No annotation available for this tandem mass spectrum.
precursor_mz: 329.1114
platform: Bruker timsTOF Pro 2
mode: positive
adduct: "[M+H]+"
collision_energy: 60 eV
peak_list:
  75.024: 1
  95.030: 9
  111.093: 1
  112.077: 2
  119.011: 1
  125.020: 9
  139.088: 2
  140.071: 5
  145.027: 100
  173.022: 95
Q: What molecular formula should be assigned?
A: C15H15F3N2O3
Q: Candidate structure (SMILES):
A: c1ccc(C(=O)NCCN2C(=O)CCCC2=O)c(F)c1C(F)F
